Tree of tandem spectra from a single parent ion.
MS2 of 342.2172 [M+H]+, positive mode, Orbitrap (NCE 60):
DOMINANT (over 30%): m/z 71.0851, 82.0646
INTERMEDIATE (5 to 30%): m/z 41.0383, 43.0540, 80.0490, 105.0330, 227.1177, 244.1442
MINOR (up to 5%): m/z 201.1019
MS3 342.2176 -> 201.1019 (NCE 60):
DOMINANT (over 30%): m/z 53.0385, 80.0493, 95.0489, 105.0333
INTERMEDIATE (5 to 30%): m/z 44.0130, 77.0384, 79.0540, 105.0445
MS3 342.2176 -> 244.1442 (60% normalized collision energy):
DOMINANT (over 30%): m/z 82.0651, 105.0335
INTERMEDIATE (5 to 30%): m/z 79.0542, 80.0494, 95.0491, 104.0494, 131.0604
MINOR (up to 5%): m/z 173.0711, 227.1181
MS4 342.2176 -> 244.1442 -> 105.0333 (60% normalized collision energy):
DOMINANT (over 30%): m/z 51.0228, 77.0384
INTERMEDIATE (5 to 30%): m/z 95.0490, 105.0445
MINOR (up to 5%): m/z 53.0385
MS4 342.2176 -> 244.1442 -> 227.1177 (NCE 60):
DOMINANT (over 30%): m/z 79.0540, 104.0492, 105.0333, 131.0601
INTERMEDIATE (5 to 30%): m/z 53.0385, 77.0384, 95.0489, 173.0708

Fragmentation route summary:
C20H28N3O2+ -(C8H15NO)-> C12H13N2O+
C20H28N3O2+ -(C6H10O)-> C14H18N3O+ -(C7H13N3)-> C7H5O+
C20H28N3O2+ -(C6H10O)-> C14H18N3O+ -(H3N)-> C14H15N2O+
{"formula": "C20H27N3O2", "smiles": "CCC(CC)C(=O)N1CCC(Cc2nnc(-c3ccccc3)o2)CC1"}
